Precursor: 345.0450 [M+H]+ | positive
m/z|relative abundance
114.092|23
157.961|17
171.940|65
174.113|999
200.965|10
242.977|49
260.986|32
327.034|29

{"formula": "C13H17BrN2O4", "fragments": "260.986 C8H10BrN2O3+, 242.977 C8H8BrN2O2+, 174.113 C8H16NO3+, 171.940 C5H3BrNO+", "smiles": "O=C(O)CCN(C(=O)c1cc(Br)c[nH]1)C1CCOCC1", "name": "3-[1-(4-bromo-1H-pyrrol-2-yl)-N-(oxan-4-yl)formamido]propanoic acid", "instrument": "Bruker timsTOF Pro 2", "collision_energy": "20 eV", "ccs": "169.9"}
